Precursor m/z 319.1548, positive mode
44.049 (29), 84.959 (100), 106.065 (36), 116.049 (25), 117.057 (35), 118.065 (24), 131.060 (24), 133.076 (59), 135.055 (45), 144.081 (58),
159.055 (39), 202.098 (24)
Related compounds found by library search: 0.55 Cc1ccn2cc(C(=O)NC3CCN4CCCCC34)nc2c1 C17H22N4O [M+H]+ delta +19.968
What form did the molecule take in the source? [M+H]+
MONOISOTOPIC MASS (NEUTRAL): 318.1481
Top-ranked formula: C19H18N4O
Canonical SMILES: c1cccc2c1ccn2CCNC(=O)Nc1c[nH]c2ccccc12
Instrument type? Orbitrap ID-X
Energy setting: NCE 60
